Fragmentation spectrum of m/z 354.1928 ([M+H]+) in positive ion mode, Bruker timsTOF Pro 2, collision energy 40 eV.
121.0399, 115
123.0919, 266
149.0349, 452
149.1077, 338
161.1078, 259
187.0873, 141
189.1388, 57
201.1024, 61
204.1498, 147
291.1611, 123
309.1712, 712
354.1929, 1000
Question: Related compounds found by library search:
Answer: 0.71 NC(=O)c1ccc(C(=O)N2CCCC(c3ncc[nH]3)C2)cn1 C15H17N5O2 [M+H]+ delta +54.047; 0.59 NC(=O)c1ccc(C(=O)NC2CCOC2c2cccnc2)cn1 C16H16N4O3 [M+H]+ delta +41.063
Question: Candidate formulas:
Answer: C19H23N5O2 (+1.0 ppm), C11H27N7O4S (+2.8 ppm), C16H24F5N3 (-10.0 ppm); 34 CHNOPSFCl formulas within 10 ppm
Question: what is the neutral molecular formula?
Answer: C19H23N5O2
Question: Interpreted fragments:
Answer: 309.1712 C18H21N4O+; 291.1611 C18H19N4+; 204.1498 C12H18N3+; 187.0873 C11H11N2O+; 161.1078 C10H13N2+; 149.1077 C9H13N2+; 149.0349 C7H5N2O2+; 123.0919 C7H11N2+
Question: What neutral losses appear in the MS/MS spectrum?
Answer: CH3NO (formamide (or NH3 + CO)) to 309.1712
Question: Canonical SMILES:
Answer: NC(=O)c1ccc(C(=O)N2CCC(c3ncc4n3CCCC4)CC2)cn1
